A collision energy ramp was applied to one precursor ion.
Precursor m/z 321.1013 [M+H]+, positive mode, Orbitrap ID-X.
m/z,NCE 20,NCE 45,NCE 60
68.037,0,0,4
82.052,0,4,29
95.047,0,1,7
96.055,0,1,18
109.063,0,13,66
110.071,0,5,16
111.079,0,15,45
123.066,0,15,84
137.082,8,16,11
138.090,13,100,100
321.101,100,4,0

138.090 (C6H10N4+) becomes the base peak at high energy, while 321.101 (C14H17N4O3S+) holds that role at low energy.
- Formula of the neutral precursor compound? C14H16N4O3S
- Structure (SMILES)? CN(C)c1ncc(NS(=O)(=O)c2ccc3c(c2)CCO3)cn1
